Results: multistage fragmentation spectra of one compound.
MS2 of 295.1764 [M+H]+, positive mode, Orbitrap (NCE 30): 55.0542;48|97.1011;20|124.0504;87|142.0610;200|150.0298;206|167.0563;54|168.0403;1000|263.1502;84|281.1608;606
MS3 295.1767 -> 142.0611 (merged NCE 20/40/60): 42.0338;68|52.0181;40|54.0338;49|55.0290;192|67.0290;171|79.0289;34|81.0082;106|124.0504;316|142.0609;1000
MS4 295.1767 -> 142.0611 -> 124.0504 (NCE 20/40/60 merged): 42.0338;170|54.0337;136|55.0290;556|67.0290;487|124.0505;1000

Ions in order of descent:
C14H23N4O3+ -(C9H15NO)-> C5H8N3O2+ -(H2O)-> C5H6N3O+
Q: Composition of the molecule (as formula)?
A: C14H22N4O3
Q: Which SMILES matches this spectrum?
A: COC(=O)c1cc(NC(=O)NCC2(C(C)C)CC2)n(C)n1
